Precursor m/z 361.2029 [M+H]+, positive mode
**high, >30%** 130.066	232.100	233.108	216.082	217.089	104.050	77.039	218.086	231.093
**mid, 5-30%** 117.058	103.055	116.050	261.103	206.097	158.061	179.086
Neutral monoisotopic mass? 360.1950. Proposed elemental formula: C22H24N4O. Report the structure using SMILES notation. c1cccc(-c2nn(-c3ccccc3)cc2C(=O)NCC2CCCN2)c1C. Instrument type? Bruker timsTOF Pro 2. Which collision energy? 60 eV. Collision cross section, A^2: 195.6.
